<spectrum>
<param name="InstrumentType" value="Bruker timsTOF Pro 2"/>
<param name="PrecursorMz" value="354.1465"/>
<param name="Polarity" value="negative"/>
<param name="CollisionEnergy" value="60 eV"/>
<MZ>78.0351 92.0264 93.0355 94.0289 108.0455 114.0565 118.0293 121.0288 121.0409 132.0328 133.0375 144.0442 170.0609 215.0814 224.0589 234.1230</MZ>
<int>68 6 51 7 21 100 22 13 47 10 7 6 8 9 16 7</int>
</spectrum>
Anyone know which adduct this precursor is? [M-H]-. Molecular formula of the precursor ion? C19H20N3O4-. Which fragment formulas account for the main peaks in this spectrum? 215.0814 C12H11N2O2-; 132.0328 C7H4N2O-; 121.0409 C6H5N2O-; 121.0288 C7H5O2-; 118.0293 C7H4NO-; 108.0455 C6H6NO-; 93.0355 C6H5O-; 78.0351 C5H4N-. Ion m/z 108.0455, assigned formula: C6H6NO-. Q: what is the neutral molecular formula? C19H21N3O4. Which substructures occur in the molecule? amide, phenol, methoxy, benzene ring, pyridine, pyrrolidine. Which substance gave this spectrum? 1-(2-hydroxybenzoyl)-N-[(2-methoxypyridin-3-yl)methyl]pyrrolidine-2-carboxamide. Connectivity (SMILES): COc1ncccc1CNC(=O)C1CCCN1C(=O)c1ccccc1O.
